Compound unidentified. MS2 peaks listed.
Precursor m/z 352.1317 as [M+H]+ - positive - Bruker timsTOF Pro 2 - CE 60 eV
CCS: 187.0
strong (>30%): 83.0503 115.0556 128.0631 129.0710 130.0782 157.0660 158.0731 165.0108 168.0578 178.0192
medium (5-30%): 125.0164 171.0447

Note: [M+H]+ assumed; M = 352.1317 - 1.0073 = 351.1244 Da.
Mass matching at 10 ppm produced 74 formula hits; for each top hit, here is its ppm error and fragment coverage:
C17H14FN7O +0.1 ppm, 100%
C18H22ClNO4 +2.0 ppm, 100%
C17H22NO5P +2.5 ppm, 100%
C14H15F2N7O2 -3.1 ppm, 100%
C16H18FN3O5 +3.9 ppm, 100%
In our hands C18H22ClNO4 and C17H14FN7O covered the product ions equally; we went with C18H22ClNO4 (+2.0 ppm, RDBE 8).
Product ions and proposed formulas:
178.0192 C10H7ClO+, loss of C8H16NO3
165.0108 C9H6ClO+, loss of C9H17NO3
157.0660 C11H9O+, loss of C7H14ClNO3
129.0710 C10H9+, loss of C8H14ClNO4
83.0503 C5H7O+, loss of C13H16ClNO3
The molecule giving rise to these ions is COC1(CNC(=O)C2CC23CCOc2ccc(Cl)cc23)CCOC1 (C18H22ClNO4).
